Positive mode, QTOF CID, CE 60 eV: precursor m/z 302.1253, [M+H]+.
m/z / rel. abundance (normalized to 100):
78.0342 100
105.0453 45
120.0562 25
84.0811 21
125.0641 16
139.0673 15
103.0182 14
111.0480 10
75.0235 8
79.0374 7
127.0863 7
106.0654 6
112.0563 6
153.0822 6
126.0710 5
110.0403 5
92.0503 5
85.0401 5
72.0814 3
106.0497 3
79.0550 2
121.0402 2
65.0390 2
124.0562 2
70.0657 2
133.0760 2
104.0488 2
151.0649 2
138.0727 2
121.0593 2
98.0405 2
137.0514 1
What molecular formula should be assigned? C14H15N5O3. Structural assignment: CCCC1NC(=O)N(Cc2nc(-c3ccccn3)no2)C1=O.
